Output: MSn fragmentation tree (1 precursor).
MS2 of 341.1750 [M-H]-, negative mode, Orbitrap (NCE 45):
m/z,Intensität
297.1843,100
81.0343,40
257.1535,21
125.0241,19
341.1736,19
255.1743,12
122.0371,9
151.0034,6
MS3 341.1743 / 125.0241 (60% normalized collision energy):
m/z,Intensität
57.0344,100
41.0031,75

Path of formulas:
C21H25O4-, minus C15H20O gives C6H5O3-
1. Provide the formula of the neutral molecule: C21H26O4
2. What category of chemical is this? Organooxygen compounds / Carbonyl compounds
3. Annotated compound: 9-phenyl-1-(2,4,6-trihydroxyphenyl)nonan-1-one
4. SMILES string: O=C(CCCCCCCCc1ccccc1)c1c(O)cc(O)cc1O
